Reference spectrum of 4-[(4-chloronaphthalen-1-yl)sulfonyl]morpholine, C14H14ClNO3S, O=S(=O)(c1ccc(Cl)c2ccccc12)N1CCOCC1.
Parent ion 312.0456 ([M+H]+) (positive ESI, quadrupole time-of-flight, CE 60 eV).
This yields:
+ 0-5%:
86.060
++ 5-30%:
125.039, 149.016
+++ 30-100%:
126.047, 161.016
CCS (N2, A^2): 161.1
